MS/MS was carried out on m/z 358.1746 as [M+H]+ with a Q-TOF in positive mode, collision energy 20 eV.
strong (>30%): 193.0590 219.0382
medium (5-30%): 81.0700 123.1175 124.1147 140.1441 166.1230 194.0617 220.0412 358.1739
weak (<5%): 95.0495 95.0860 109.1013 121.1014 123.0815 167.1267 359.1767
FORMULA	C17H22F3N3O2
SMILES	CC(C)C1N(C(=O)Nc2cccn(CC(F)(F)F)c2=O)CC12CCC2
